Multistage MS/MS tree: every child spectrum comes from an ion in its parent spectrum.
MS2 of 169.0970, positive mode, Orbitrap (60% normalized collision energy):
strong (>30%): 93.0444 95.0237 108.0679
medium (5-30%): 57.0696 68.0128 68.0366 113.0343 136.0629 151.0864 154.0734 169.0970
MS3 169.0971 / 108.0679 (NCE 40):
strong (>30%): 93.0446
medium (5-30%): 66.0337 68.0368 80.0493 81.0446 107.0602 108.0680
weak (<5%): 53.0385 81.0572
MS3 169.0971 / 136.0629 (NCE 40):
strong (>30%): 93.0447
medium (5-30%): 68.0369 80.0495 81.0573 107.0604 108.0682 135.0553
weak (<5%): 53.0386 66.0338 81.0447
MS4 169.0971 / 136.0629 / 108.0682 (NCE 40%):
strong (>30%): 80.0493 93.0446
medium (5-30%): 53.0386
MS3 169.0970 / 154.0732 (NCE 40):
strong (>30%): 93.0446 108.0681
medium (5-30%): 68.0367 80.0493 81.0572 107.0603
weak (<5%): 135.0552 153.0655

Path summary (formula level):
C8H13N2O2+, minus C2H5O2 gives C6H8N2+
C8H13N2O2+, minus CH5O gives C7H8N2O+, minus CO gives C6H8N2+
C8H13N2O2+, minus CH3 gives C7H10N2O2+
1. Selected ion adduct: [M+H]+
2. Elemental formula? C8H12N2O2
3. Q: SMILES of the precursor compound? CC(C)(C)c1[nH]cnc1C(=O)O
